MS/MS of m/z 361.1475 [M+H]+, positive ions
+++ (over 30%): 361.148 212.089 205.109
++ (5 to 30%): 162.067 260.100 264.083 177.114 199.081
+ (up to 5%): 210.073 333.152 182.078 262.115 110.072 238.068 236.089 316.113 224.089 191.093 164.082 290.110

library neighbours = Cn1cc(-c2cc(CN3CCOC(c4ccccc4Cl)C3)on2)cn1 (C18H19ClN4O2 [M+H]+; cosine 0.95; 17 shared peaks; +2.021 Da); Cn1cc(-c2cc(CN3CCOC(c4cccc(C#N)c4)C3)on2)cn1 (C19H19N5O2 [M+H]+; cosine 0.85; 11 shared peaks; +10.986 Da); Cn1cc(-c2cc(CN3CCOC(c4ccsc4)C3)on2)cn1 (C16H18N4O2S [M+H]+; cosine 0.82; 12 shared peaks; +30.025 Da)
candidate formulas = C18H18F2N4O2 (+1.2 ppm), C13H24F3N2O4P (-6.5 ppm), C20H21FO5 (+8.1 ppm), C17H20N4O5 (-8.7 ppm); 87 CHNOPSFCl formulas within 10 ppm
formula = C18H18F2N4O2
precursor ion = C18H19F2N4O2+
rdbe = 11
smiles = Cn1cc(-c2cc(CN3CCOC(c4ccc(F)cc4F)C3)on2)cn1
instrument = Bruker timsTOF Pro 2
collision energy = 20 eV
ccs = 190.8
